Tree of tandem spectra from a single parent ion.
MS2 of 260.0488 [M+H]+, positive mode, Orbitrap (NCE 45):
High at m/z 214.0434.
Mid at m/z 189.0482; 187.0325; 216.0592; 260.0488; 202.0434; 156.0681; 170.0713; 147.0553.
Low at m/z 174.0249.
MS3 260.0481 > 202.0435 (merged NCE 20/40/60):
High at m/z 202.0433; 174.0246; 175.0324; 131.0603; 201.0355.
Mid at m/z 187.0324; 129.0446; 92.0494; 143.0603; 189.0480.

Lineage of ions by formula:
C12H10N3O2S+ -(C2H2O2)-> C10H8N3S+
formula	C12H9N3O2S
smiles	O=C([O-])C[n+]1c(-c2cscn2)[nH]c2ccccc21
